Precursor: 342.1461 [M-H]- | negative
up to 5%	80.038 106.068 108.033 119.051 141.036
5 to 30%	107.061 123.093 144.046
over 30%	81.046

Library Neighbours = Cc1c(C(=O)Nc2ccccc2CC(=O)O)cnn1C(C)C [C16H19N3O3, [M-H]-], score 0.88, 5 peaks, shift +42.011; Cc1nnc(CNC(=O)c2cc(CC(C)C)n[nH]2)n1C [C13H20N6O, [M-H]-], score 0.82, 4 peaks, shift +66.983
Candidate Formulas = C9H23FN7O4P (+0.2 ppm), C18H21N3O4 (+0.5 ppm), C15H28ClF2NOS (-4.2 ppm), C13H21F4N3O3 (+4.3 ppm), C10H22FN5O7 (+8.9 ppm); 51 CHNOPSFCl formulas within 10 ppm
Formula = C18H21N3O4
Fragments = 144.046 C9H6NO-, 123.093 C7H11N2-, 107.061 C6H7N2-, 81.046 C4H5N2-, 80.038 C4H4N2-
Smiles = Cc1c(C(=O)NC(C(=O)O)c2ccc3c(c2)CCO3)cnn1C(C)C
Instrument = Bruker timsTOF Pro 2
Collision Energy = 60 eV
Ccs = 196.5
